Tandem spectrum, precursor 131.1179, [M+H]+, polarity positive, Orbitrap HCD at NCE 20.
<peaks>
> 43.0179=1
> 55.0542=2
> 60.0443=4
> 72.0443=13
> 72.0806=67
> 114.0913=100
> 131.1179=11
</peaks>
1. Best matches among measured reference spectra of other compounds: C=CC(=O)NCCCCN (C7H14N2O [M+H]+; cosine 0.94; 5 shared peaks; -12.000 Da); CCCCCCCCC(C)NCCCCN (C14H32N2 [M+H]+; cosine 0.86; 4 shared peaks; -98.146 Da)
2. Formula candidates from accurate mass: C6H14N2O (+0.1 ppm)
3. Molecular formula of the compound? C6H14N2O
4. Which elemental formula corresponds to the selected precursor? C6H15N2O+
5. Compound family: Carboximidic acids and derivatives / Carboximidic acids
6. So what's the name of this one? N-(4-aminobutyl)acetamide
7. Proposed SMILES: CC(=O)NCCCCN
